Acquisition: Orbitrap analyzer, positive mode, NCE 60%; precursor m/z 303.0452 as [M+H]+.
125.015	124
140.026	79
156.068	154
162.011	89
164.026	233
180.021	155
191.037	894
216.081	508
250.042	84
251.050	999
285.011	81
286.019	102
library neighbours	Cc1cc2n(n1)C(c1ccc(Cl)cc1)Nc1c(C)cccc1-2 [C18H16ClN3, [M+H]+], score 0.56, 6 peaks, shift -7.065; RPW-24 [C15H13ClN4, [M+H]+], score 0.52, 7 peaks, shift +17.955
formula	C16H12Cl2N2
precursor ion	C16H13Cl2N2+
diagnostic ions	125.015 = chlorobenzyl
smiles	Nc1nc2cc(Cl)ccc2cc1Cc1ccc(Cl)cc1
